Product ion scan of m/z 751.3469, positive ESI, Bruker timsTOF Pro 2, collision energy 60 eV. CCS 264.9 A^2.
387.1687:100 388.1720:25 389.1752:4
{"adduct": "[2M+Na]+", "formula": "C22H24N2O3", "fragments": "387.1687 C22H24N2NaO3+"}
